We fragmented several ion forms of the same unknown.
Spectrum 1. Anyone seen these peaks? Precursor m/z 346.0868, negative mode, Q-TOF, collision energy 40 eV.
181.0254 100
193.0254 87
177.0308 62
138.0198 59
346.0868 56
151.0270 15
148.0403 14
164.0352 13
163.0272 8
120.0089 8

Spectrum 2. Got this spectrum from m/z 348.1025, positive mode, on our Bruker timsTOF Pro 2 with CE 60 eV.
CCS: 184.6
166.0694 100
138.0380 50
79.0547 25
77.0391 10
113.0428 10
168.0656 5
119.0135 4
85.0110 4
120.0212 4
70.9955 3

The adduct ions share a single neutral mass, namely 347.0941 from 346.0868 as [M-H]-; 347.0952 from 348.1025 as [M+H]+.
1. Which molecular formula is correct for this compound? C16H17N3O4S
2. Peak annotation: from the [M+H]+ precursor, 166.0694 C9H12NS+, 138.0380 C7H8NS+, 119.0135 C7H3O2+, 79.0547 C6H7+, 77.0391 C6H5+
3. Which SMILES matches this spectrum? O=C(NCCc1nc2c(s1)CCCC2)c1ccc([N+](=O)[O-])c(O)c1
